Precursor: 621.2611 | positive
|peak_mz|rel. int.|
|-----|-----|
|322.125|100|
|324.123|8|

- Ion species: [2M+Na]+
- From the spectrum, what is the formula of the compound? C15H22FNO2S
- Instrument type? Bruker timsTOF Pro 2
- Which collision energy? 20 eV
- CCS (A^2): 240.3
